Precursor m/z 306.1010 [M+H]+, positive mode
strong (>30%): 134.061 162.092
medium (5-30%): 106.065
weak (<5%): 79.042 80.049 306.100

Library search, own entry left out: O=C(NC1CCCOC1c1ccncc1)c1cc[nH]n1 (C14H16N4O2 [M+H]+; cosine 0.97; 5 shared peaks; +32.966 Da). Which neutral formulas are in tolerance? C8H16ClN9S (-0.2 ppm), C15H16ClN3O2 (+2.0 ppm), C10H17Cl2N7 (+4.8 ppm), C12H20ClN3O2S (-9.0 ppm); 50 CHNOPSFCl formulas within 10 ppm. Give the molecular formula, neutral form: C15H16ClN3O2. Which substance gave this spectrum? 4-chloro-N-[(2R,3S)-2-(pyridin-4-yl)oxan-3-yl]-1H-pyrrole-2-carboxamide. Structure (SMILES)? O=C(NC1CCCOC1c1ccncc1)c1cc(Cl)c[nH]1. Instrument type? Bruker timsTOF Pro 2. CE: 20/40/60 eV combined. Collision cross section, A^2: 173.4.
